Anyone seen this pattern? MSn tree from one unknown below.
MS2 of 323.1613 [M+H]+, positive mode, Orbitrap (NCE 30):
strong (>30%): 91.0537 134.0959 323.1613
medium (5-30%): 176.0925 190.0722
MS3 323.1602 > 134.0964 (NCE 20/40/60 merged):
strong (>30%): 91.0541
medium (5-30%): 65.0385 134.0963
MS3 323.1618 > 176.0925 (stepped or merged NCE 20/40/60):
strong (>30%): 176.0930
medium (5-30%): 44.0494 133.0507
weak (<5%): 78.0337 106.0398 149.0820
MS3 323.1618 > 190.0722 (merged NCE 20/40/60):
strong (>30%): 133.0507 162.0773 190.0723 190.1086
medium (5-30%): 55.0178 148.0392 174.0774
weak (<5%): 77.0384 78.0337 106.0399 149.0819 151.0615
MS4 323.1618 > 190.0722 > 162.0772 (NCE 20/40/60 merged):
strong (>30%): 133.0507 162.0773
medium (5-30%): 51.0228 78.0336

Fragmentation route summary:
C17H19N6O+ -(C8H7N5O)-> C9H12N+
C17H19N6O+ -(C9H9NO)-> C8H10N5+
C17H19N6O+ -(C9H11N)-> C8H8N5O+ -(CO)-> C7H8N5+
Q: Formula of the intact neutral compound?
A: C17H18N6O
Q: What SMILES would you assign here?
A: Cn1ncc2c(N3CCN(Cc4ccccc4)C(=O)C3)ncnc21
